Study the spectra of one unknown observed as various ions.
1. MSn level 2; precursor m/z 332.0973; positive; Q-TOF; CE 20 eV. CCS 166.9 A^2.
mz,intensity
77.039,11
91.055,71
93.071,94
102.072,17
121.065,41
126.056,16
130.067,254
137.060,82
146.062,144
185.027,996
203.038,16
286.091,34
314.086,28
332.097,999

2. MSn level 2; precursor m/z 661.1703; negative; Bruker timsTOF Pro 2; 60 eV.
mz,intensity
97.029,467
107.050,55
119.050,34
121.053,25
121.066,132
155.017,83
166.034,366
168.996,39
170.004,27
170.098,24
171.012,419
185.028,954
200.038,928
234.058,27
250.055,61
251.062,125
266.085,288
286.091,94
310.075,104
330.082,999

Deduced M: 331.0900 from 332.0973 as [M+H]+, 331.0888 from 661.1703 as [2M-H]-.
1. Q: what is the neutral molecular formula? C14H18FNO5S
2. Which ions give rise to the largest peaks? from the [2M-H]- precursor, 330.082 C14H17FNO5S-, 185.028 C8H9O3S-, 166.034 C5H9FNO2S-, 121.066 C8H9O-, 97.029 C5H5O2-
3. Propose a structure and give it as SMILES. C1CC(C(F)C(=O)O)CN1S(=O)(=O)c1cc(C)ccc1OC
